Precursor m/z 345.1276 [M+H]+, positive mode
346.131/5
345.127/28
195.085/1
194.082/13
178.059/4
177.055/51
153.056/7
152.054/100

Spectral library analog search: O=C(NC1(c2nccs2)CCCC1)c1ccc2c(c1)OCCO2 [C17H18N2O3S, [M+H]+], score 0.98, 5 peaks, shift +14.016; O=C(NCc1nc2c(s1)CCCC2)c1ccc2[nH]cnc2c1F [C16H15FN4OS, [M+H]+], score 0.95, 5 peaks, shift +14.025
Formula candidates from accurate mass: C15H21FN2O4S (-0.8 ppm), C18H20N2O3S (+2.5 ppm), C18H17FN2O4 (+9.0 ppm); 81 CHNOPSFCl formulas within 10 ppm
Deduce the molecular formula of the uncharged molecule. C18H20N2O3S
Substructure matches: amide, benzene ring, thiazole
Resolved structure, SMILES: O=C(NC1(c2nccs2)CCCC1)c1ccc2c(c1)OCCCO2
Instrument: Bruker timsTOF Pro 2
Which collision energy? 20 eV
CCS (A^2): 183.4
